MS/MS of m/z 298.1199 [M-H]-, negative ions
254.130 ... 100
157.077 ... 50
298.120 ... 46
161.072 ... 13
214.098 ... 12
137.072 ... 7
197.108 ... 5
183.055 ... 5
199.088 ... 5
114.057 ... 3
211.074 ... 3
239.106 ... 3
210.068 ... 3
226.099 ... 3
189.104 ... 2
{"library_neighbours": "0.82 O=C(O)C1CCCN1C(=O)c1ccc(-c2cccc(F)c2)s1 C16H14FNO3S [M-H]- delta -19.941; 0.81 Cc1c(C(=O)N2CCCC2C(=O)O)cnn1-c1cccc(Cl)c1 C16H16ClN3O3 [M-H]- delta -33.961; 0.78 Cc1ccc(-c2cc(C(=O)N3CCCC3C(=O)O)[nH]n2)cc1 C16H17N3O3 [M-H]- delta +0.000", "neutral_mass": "299.1270", "formula": "C16H17N3O3", "fragments": "254.130 C15H16N3O-; 161.072 C9H9N2O-; 157.077 C10H9N2-", "smiles": "Cc1c(C(=O)N(CC(=O)O)C2CC2)cnn1-c1ccccc1", "name": "2-[N-cyclopropyl-1-(5-methyl-1-phenyl-1H-pyrazol-4-yl)formamido]acetic acid", "instrument": "Bruker timsTOF Pro 2", "collision_energy": "20 eV", "ccs": "173.8"}
